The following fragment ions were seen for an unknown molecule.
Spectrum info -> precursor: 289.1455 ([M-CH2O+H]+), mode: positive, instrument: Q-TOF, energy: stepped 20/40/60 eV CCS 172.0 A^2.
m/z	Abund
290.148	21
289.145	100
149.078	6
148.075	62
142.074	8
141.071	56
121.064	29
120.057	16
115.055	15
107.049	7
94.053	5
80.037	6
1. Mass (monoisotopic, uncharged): 318.1492
2. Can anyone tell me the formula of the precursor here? C15H18FN4O+
3. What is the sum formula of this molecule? C16H19FN4O2
4. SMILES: O=C(CCc1nnc[nH]1)NCC1CCOC1c1ccc(F)cc1
